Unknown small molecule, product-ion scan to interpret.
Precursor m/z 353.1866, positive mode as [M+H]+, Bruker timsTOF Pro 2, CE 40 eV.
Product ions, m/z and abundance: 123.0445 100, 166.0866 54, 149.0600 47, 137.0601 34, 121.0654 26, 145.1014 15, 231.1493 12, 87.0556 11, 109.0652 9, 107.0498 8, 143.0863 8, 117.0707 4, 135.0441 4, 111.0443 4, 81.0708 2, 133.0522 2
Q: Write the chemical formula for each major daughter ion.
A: 166.0866 C9H12NO2+; 149.0600 C9H9O2+; 123.0445 C7H7O2+
Q: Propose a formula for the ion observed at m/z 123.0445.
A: C7H7O2+
Q: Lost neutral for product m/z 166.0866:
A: C12H13NO
Q: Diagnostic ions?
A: 107.0498 = hydroxybenzyl
Q: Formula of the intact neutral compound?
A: C21H24N2O3
Q: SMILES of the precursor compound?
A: CC1(CNC(=O)N2CCOc3cc(O)ccc3C2)Cc2ccccc2C1
